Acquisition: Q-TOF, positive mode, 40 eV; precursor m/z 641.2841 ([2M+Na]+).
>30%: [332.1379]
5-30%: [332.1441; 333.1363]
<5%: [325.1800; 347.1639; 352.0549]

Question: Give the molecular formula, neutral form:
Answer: C18H19N3O2
Question: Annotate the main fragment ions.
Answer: 332.1379 C18H19N3NaO2+
